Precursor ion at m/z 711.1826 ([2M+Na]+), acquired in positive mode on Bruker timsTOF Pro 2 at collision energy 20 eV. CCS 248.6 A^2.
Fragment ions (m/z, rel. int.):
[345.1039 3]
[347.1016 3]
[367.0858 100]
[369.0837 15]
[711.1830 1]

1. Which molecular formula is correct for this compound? C15H21ClN2O3S
